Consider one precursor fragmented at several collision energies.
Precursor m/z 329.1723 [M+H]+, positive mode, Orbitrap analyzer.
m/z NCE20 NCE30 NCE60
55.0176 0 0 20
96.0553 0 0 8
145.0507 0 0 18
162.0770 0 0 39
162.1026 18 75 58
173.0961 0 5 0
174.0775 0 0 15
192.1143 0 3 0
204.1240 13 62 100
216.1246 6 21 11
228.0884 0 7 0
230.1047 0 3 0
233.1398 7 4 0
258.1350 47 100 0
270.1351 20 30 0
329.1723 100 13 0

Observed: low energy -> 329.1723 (C16H21N6O2+) base peak; high energy -> 204.1240 (C10H14N5+) base peak.
Question: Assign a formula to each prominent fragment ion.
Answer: 270.1351 C14H16N5O+; 258.1350 C13H16N5O+; 216.1246 C11H14N5+; 204.1240 C10H14N5+; 174.0775 C8H8N5+; 162.1026 C9H12N3+; 162.0770 C7H8N5+; 145.0507 C7H5N4+
Question: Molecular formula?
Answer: C16H20N6O2
Question: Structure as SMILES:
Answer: CC(=O)N1CC(C(=O)Nc2cc(C(C)C)nn2-c2ncccn2)C1
Question: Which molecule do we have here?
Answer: 1-acetyl-N-[3-(propan-2-yl)-1-(pyrimidin-2-yl)-1H-pyrazol-5-yl]azetidine-3-carboxamide
